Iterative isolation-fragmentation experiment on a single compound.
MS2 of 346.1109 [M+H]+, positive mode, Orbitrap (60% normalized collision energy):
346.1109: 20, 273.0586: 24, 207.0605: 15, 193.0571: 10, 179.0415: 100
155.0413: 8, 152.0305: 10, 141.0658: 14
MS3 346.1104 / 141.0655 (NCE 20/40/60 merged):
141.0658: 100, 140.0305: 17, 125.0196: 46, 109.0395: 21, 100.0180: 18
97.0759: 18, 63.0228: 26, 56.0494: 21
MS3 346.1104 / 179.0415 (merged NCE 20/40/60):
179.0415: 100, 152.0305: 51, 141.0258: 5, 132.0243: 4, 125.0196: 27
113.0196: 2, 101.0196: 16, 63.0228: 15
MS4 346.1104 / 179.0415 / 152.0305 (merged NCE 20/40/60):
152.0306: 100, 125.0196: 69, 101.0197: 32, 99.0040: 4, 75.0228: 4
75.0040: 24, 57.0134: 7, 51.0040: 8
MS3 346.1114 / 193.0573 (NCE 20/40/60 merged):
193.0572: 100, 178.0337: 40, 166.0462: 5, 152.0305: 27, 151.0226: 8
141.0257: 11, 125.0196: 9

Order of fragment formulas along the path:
C16H14F2N5O2+, minus C10H5F2N3 gives C6H9N2O2+
{"formula": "C16H13F2N5O2", "smiles": "COC(=O)c1cnn(-c2cc(Nc3c(F)cccc3F)ncn2)c1C"}
